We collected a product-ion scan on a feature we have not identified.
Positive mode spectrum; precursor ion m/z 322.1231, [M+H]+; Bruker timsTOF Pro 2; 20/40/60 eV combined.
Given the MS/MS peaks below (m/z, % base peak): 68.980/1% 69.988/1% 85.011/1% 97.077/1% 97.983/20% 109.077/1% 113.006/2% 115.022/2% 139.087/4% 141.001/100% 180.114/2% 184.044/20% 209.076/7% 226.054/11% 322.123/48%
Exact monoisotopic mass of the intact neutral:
321.1147
Composition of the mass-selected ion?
C15H20N3O3S+
Write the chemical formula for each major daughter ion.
226.054 C10H12NO3S+, 184.044 C8H10NO2S+, 141.001 C6H5O2S+
Annotate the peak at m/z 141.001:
C6H5O2S+
How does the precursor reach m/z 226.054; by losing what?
C5H8N2
Based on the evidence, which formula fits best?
C15H19N3O3S
How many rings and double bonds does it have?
8
Which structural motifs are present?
amide, methoxy, morpholine, thiophene, pyrazole
What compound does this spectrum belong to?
3-(3,5-dimethyl-1H-pyrazol-4-yl)-4-(4-methoxythiophene-2-carbonyl)morpholine
Identify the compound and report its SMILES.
COc1csc(C(=O)N2CCOCC2c2c(C)n[nH]c2C)c1
